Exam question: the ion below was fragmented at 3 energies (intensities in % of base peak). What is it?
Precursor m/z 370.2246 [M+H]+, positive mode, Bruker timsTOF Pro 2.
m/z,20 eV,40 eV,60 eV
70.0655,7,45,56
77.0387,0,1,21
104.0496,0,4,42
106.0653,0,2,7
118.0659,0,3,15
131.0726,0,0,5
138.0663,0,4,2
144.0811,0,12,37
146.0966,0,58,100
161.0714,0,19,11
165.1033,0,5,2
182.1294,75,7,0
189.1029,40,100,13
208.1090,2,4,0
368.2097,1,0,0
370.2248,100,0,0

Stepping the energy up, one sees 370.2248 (C20H28N5O2+) lose its lead to 146.0966 (C10H12N+).
FORMULA	C20H27N5O2
SMILES	CC(C)c1nc(C2CCCN2C(=O)NC2CCN(c3ccccc3)C2)no1
